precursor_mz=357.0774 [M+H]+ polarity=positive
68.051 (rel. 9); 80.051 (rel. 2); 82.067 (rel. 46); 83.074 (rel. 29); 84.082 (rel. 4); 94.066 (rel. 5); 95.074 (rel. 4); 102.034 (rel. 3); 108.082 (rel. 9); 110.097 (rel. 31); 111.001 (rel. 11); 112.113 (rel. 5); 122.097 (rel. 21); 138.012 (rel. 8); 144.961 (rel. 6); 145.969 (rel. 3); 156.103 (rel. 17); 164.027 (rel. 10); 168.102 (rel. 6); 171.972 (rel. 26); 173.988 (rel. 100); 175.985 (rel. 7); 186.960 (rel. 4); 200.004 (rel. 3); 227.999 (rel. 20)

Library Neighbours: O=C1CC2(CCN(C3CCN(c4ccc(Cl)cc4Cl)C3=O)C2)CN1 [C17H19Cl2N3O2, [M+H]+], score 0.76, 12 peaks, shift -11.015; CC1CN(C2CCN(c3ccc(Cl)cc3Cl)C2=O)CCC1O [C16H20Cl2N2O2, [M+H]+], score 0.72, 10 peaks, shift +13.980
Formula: C16H18Cl2N2O3
Groups: carboxylic acid, lactam, tertiary amine, benzene ring, pyrrolidine, aryl chloride
Smiles: CC1(C(=O)O)CCN(C2CCN(c3ccc(Cl)cc3Cl)C2=O)C1
Name: 1'-(2,4-dichlorophenyl)-3-methyl-2'-oxo-[1,3'-bipyrrolidine]-3-carboxylic acid
Instrument: Bruker timsTOF Pro 2
Collision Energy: 60 eV
Ccs: 181.6
